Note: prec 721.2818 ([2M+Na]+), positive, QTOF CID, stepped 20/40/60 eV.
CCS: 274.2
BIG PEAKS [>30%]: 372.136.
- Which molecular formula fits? C17H23N3O3S
